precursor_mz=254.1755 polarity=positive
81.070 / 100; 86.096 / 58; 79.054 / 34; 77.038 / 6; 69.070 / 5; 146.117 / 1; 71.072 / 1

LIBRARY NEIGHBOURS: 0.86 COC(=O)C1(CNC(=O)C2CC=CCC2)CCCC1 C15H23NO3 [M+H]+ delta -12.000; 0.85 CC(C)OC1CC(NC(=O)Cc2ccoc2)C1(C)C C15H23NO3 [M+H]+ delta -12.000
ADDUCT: [M+H]+
NEUTRAL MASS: 253.1678
CANDIDATE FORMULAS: C7H23N7OS (-1.0 ppm), C14H23NO3 (+1.7 ppm), C11H24FNO4 (-2.8 ppm), C8H24N5O2P (+5.8 ppm); 8 CHNOPSFCl formulas within 10 ppm
FORMULA: C14H23NO3
FRAGMENTS: 86.096 C5H12N+; 81.070 C6H9+; 79.054 C6H7+
RDBE: 4
NAME: methyl (2S)-2-[(cyclohex-3-en-1-yl)formamido]-3,3-dimethylbutanoate
SMILES: COC(=O)C(NC(=O)C1CC=CCC1)C(C)(C)C
INSTRUMENT: Bruker timsTOF Pro 2
COLLISION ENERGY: 40 eV
CCS: 157.9
